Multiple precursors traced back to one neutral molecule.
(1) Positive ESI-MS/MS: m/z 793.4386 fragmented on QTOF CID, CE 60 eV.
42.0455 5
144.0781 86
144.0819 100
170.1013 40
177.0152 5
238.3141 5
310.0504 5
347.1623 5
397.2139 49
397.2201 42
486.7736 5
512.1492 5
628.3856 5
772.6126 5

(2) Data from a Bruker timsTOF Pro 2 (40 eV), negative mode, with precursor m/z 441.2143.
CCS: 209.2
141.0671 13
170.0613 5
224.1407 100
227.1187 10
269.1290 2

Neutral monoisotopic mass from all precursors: 396.2157 from 793.4386 as [2M+H]+, 396.2161 from 441.2143 as [M+HCOO]-.
FORMULA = C22H28N4O3
FRAGMENTS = from the [M+HCOO]- precursor, 227.1187 C14H15N2O-; 224.1407 C11H18N3O2-; 170.0613 C11H8NO-; 141.0671 C6H9N2O2-
NAME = N-cyclopropyl-2-(3-methyl-1H-indol-1-yl)-N-(2-{[(2S)-1-methyl-5-oxopyrrolidin-2-yl]formamido}ethyl)acetamide
SMILES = Cc1cn(CC(=O)N(CCNC(=O)C2CCC(=O)N2C)C2CC2)c2ccccc12
